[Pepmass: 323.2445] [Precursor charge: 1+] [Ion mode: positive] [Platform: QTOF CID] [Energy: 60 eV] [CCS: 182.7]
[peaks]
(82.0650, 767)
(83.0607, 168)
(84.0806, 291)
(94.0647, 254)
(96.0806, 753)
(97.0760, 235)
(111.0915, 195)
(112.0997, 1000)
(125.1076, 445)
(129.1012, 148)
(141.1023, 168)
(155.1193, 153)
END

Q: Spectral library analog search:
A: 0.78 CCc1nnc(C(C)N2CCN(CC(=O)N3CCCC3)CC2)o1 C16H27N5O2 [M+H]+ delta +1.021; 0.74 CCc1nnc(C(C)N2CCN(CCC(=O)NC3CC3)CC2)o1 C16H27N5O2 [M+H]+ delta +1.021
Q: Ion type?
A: [M+H]+
Q: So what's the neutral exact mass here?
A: 322.2369
Q: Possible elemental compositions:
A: C17H30N4O2 (+1.1 ppm), C10H27FN10O (+5.9 ppm), C13H26N10 (+9.4 ppm), C17H35FO2S (+9.4 ppm); 12 CHNOPSFCl formulas within 10 ppm
Q: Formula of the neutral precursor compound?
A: C17H30N4O2
Q: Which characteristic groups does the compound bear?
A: amide; tertiary amine
Q: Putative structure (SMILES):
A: CN(C)C(=O)CN1CCCN(Cc2ncc(C(C)(C)C)o2)CC1
